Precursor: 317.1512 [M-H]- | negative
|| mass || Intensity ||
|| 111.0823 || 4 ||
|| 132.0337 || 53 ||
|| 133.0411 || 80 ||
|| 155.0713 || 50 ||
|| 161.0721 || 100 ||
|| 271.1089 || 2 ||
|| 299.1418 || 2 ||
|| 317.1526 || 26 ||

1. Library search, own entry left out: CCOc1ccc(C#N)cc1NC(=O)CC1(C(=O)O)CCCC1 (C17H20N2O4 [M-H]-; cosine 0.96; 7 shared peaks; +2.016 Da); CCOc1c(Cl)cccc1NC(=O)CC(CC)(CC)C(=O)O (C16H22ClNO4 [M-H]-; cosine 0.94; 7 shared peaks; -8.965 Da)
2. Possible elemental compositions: C8H24FN6O4P (+1.3 ppm), C17H22N2O4 (+1.6 ppm), C14H26ClF3O2 (+3.6 ppm), C15H27FN2S2 (-4.7 ppm); 33 CHNOPSFCl formulas within 10 ppm
3. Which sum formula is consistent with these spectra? C17H22N2O4
4. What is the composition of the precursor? C17H21N2O4-
5. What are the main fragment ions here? 161.0721 C9H9N2O-, 155.0713 C8H11O3-, 133.0411 C7H5N2O-, 132.0337 C7H4N2O-, 111.0823 C7H11O-
6. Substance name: 3-[(5-cyano-2-ethoxyphenyl)carbamoyl]-2,2-diethylpropanoic acid
7. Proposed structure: CCOc1ccc(C#N)cc1NC(=O)CC(CC)(CC)C(=O)O
8. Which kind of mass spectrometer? Bruker timsTOF Pro 2
9. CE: 20 eV
10. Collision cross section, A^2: 175.3
